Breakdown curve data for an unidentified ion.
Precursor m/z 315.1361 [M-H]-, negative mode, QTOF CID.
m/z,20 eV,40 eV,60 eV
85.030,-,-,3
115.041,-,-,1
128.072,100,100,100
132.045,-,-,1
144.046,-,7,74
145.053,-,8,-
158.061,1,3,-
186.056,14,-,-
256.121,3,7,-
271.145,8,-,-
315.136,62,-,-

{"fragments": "186.056 C11H8NO2-; 144.046 C9H6NO-; 128.072 C6H10NO2-", "formula": "C17H20N2O4", "smiles": "COc1ccc2[nH]cc(CC(=O)N3CCC(C)(C(=O)O)C3)c2c1"}
